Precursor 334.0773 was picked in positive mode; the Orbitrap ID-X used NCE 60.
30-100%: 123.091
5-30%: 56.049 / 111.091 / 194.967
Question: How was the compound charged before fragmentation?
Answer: [M+H]+
Question: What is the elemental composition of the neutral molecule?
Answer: C16H16ClN3OS
Question: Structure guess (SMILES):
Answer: Cc1nn(C)c(C)c1CNC(=O)c1sc2ccccc2c1Cl
Question: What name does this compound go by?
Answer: 3-chloro-N-[(1,3,5-trimethyl-1H-pyrazol-4-yl)methyl]-1-benzothiophene-2-carboxamide
